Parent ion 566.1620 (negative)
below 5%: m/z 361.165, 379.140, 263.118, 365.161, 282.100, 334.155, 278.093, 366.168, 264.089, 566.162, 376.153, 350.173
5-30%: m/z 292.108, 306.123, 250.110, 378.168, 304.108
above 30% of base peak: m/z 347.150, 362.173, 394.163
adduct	[M-H]-
formula	C28H30ClN5O4S
precursor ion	C28H29ClN5O4S-
class	Sulfanilides
smiles	Cc1[nH]c(C=C2C(=O)Nc3ccc(S(=O)(=O)N(C)c4cccc(Cl)c4)cc32)c(C)c1C(=O)N1CCN(C)CC1
instrument	Orbitrap ID-X
collision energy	NCE 45%
